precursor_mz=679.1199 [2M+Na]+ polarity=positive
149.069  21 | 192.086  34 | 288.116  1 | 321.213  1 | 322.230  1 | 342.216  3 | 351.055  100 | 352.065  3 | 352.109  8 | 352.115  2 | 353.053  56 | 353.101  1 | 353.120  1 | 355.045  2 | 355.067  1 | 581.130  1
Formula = C14H17ClN2O3S
Fragments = 149.069 C6H10N2NaO+
Groups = amide; benzene ring; piperidine; aryl chloride
Smiles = NC(=O)C1CCCN(C(=O)CS(=O)c2cccc(Cl)c2)C1
Instrument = Bruker timsTOF Pro 2
Collision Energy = 40 eV
Ccs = 250.0
